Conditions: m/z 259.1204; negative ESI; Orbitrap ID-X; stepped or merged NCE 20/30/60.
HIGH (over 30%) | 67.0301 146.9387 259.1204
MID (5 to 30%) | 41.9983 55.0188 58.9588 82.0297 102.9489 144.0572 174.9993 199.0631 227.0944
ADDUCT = [M-H]-
NEUTRAL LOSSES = CH4O (methanol) to 227.0944
FORMULA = C13H16N4O2
SMILES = COC(C)C(=O)NCc1ccnc(-n2ccnc2)c1
